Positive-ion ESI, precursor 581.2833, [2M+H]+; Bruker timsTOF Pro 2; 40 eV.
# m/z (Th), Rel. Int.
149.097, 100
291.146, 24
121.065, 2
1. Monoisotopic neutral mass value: 290.1379
2. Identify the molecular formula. C14H18N4O3
3. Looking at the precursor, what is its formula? C28H37N8O6+
4. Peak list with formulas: 291.146 C14H19N4O3+, 149.097 C10H13O+
5. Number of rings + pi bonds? 8
6. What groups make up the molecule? amide; methoxy; benzene ring
7. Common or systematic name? 2-(4-methoxyphenyl)-2-methyl-N-[(5-oxo-4,5-dihydro-1H-1,2,4-triazol-3-yl)methyl]propanamide
8. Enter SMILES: COc1ccc(C(C)(C)C(=O)NCc2n[nH]c(=O)[nH]2)cc1
